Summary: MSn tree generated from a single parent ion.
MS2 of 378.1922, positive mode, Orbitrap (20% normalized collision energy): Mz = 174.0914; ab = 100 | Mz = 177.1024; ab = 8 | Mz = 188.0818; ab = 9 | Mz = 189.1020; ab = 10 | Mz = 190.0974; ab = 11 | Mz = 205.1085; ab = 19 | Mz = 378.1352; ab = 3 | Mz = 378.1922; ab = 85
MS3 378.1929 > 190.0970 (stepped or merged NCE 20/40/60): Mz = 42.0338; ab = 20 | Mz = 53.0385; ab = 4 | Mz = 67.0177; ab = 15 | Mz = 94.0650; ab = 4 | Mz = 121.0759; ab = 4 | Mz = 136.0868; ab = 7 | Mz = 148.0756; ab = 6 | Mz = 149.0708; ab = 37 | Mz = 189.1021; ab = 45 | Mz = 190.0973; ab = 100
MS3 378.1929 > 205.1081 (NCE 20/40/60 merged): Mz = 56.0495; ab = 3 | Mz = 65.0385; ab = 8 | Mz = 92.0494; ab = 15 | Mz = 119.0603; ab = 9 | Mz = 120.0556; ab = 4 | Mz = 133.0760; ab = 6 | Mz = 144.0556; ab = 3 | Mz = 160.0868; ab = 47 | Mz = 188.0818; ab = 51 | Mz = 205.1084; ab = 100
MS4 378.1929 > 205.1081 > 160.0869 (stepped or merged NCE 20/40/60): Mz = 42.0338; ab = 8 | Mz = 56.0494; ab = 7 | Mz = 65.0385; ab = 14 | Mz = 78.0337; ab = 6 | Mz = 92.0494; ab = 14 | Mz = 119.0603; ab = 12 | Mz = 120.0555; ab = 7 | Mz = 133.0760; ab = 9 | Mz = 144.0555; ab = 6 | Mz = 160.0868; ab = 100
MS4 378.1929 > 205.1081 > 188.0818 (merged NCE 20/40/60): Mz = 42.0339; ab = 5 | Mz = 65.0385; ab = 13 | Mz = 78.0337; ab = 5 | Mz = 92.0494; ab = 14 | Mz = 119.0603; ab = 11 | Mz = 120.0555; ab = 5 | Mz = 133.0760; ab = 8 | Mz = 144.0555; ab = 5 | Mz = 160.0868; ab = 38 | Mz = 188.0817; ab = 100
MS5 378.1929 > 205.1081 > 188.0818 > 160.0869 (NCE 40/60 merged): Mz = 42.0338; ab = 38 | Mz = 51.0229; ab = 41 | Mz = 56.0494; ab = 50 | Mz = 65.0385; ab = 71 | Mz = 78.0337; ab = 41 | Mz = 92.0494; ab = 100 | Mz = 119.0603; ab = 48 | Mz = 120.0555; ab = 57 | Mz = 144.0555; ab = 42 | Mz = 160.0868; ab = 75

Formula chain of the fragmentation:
C21H24N5O2+ -(C11H12N2O)-> C10H12N3O+
C21H24N5O2+ -(C11H11NO)-> C10H13N4O+ -(CH3NO)-> C9H10N3+
C21H24N5O2+ -(C11H11NO)-> C10H13N4O+ -(H3N)-> C10H10N3O+ -(CO)-> C9H10N3+
{"adduct": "[M+H]+", "formula": "C21H23N5O2", "smiles": "Cc1nc2c(cc1C(=O)NC(C)c1ccc3c(c1)CCC(=O)N3)c(C)nn2C"}
